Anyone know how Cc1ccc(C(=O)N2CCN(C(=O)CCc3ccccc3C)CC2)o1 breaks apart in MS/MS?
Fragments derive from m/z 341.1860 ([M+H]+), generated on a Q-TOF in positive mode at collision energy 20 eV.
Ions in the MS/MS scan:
- low abundance [0-5%]: 119.0866 [C9H11+]	152.0714 [C8H10NO2+]
- less abundant [5-30%]: 109.0292 [C6H5O2+]	259.1450 [C15H19N2O2+]	341.1874 [C20H25N2O3+]
- abundant [30-100%]: 195.1134 [C10H15N2O2+]
Ion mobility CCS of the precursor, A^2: 179.3
